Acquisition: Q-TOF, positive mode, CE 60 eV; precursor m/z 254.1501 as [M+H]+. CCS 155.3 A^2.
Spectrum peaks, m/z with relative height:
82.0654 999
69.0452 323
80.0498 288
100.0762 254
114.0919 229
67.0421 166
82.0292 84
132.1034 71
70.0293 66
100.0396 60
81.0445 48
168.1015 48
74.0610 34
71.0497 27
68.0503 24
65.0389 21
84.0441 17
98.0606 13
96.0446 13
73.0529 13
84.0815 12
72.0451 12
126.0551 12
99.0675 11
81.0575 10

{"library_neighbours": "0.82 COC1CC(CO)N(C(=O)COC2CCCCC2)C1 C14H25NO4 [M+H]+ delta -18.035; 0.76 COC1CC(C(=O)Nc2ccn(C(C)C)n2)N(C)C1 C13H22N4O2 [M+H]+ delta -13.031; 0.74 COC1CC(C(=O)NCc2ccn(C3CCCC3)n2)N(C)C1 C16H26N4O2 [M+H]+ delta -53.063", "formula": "C12H19N3O3", "fragments": "82.0654 C5H8N+; 80.0498 C5H6N+; 69.0452 C3H5N2+", "smiles": "COC1CC(CO)N(C(=O)CCn2cccn2)C1"}
